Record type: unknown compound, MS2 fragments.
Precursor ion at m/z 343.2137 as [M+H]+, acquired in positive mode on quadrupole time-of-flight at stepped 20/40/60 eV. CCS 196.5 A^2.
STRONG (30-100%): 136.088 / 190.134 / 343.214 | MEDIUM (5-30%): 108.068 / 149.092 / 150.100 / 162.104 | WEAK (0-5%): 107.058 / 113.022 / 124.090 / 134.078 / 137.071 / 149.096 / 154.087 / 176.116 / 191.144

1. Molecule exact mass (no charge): 342.2056
2. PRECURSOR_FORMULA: C19H27N4O2+
3. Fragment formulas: 190.134 C11H16N3+, 162.104 C9H12N3+, 150.100 C8H12N3+, 136.088 C7H10N3+, 108.068 C6H8N2+
4. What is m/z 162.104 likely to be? C9H12N3+
5. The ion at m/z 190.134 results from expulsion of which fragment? C8H11NO2
6. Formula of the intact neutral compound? C19H26N4O2
7. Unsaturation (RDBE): 9
8. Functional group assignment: methoxy, aniline nitrogen, benzene ring, piperidine, pyrimidine
9. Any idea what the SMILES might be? COc1cc(NC2CCN(c3cc(C)nc(C)n3)CC2)cc(OC)c1
